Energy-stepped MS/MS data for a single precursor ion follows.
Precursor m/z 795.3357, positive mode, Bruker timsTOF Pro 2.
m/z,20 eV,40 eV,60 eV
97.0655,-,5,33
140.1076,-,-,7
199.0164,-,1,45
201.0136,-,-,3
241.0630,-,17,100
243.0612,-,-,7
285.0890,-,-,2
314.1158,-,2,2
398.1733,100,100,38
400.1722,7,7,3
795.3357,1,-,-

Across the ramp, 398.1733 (C20H29ClNO5+) is the base peak at the low end and 241.0630 (C12H14ClO3+) at the high end.
adduct	[2M+H]+
fragments	398.1733 C20H29ClNO5+, 241.0630 C12H14ClO3+, 199.0164 C9H8ClO3+, 97.0655 C6H9O+
formula	C20H28ClNO5
name	4-(3-chloro-5-ethoxy-4-propoxybenzoyl)-1,8-dioxa-4-azaspiro[5.5]undecane
smiles	CCCOc1c(Cl)cc(C(=O)N2CCOC3(CCCOC3)C2)cc1OCC
